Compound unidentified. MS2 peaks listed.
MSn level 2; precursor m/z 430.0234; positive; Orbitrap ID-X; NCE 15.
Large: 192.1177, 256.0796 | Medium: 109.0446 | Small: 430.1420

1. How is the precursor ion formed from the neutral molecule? [M+H]+
2. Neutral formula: C16H17BrFN3O3S
3. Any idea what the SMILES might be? C1CCC(Oc2ncc(Br)cn2)CN1S(=O)(=O)Cc1ccc(F)cc1
